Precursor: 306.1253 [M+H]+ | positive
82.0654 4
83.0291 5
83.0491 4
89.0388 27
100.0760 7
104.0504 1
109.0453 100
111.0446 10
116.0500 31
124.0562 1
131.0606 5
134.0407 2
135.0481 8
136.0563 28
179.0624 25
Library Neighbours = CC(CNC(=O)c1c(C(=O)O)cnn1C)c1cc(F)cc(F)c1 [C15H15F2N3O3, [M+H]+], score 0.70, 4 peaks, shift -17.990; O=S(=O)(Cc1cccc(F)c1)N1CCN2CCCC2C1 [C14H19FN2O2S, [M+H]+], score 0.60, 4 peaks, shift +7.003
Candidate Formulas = C15H16FN3O3 (+1.5 ppm), C12H23ClF3NS (-3.8 ppm), C18H15N3O2 (+5.2 ppm); 41 CHNOPSFCl formulas within 10 ppm
Formula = C15H16FN3O3
Smiles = NC(=O)CCCCC(=O)Nc1nc(-c2ccccc2F)co1
Instrument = Bruker timsTOF Pro 2
Collision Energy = 60 eV
Ccs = 168.2
